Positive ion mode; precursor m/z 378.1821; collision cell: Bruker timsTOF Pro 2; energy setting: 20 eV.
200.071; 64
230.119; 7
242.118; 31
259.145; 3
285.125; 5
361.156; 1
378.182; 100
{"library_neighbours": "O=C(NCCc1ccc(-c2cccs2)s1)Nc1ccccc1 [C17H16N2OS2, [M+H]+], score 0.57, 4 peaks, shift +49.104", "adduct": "[M+H]+", "formula": "C22H23N3O3", "fragments": "242.118 C15H16NO2+, 230.119 C14H16NO2+, 200.071 C12H10NO2+", "groups": "urea; benzene ring; pyridine", "name": "1-phenyl-3-{[2-(4-propoxyphenoxy)pyridin-3-yl]methyl}urea", "smiles": "CCCOc1ccc(Oc2ncccc2CNC(=O)Nc2ccccc2)cc1"}
